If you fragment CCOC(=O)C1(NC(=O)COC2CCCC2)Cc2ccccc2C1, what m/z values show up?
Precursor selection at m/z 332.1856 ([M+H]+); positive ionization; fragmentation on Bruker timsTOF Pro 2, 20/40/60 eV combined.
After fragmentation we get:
high, 30-100%: 132.081 [C9H10N+] / 190.087 [C11H12NO2+] | mid, 5-30%: 115.055 [C9H7+] / 258.149 [C16H20NO2+] | low, 0-5%: 130.065 [C9H8N+] / 144.081 [C10H10N+] / 218.082 [C12H12NO3+] / 264.124 [C14H18NO4+]
